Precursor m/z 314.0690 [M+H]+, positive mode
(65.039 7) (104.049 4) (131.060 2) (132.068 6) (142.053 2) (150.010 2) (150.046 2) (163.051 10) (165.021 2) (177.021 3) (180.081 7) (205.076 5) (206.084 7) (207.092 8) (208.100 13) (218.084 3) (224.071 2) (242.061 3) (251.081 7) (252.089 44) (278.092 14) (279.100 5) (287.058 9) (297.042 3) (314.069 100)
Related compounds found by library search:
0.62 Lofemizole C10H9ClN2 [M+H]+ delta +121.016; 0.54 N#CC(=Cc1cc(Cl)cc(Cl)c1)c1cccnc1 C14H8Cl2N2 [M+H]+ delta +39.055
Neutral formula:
C16H12ClN3O2
From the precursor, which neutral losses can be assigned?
H3N (ammonia) to 297.042, Cl (a chlorine radical) to 279.100, ClH (hydrogen chloride) to 278.092
Top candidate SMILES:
Nc1c(-c2ccc(Cl)cc2)cnn1-c1ccc(C(=O)O)cc1
Which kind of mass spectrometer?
Orbitrap ID-X, MSn scans merged into one pseudo-MS2
Energy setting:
stepped or merged NCE 20/40/45/60
